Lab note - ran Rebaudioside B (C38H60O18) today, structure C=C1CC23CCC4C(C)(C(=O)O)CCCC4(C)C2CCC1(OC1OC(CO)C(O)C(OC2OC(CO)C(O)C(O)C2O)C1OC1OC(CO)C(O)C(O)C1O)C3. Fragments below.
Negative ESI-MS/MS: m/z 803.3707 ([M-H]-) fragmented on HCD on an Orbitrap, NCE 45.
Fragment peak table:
317.2122|1000
413.2342|241
479.2660|153
641.3205|130
113.0238|128
59.0132|119
101.0238|118
71.0132|103
